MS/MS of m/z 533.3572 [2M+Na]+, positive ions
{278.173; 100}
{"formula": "C14H25NO3", "precursor_ion": "C28H50N2NaO6+", "instrument": "Bruker timsTOF Pro 2", "collision_energy": "20 eV", "ccs": "241.1"}
